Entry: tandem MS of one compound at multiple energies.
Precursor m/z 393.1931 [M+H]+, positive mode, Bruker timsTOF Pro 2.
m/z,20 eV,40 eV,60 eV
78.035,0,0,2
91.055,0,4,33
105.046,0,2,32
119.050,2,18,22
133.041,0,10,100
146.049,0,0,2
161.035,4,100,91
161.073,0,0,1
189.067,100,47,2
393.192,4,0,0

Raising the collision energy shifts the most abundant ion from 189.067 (C10H9N2O2+) to 133.041 (C7H5N2O+).
- Key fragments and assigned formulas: 189.067 C10H9N2O2+, 161.035 C8H5N2O2+, 133.041 C7H5N2O+, 119.050 C8H7O+, 105.046 C6H5N2+, 91.055 C7H7+
- What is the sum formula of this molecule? C22H24N4O3
- Known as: 2-ethoxy-5-[4-(4-methylbenzoyl)piperazine-1-carbonyl]-1H-1,3-benzodiazole
- Canonical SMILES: CCOc1nc2cc(C(=O)N3CCN(C(=O)c4ccc(C)cc4)CC3)ccc2[nH]1
